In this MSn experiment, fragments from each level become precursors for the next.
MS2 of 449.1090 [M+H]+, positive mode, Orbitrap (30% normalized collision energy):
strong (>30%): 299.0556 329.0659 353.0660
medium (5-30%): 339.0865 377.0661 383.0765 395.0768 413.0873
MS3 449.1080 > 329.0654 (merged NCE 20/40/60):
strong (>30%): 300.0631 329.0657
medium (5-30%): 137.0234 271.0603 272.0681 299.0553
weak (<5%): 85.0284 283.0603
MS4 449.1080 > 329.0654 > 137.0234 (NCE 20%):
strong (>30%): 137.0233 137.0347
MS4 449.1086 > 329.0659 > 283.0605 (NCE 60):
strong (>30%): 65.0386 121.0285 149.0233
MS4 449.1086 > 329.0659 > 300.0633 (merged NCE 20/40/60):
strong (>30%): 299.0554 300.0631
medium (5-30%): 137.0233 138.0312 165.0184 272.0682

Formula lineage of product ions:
C21H21O11+ -(C4H8O4)-> C17H13O7+ -(CH2O2)-> C16H11O5+
C21H21O11+ -(C4H8O4)-> C17H13O7+ -(CHO)-> C16H12O6+
Formula	C21H20O11
Class	Phenylpropanoids and polyketides > Flavonoids > Flavonoid glycosides
Np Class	Shikimates and Phenylpropanoids / Flavonoids / Flavones
Smiles	O=c1cc(-c2ccc(O)c(O)c2)oc2c(C3OC(CO)C(O)C(O)C3O)c(O)cc(O)c12
Name	Orientin
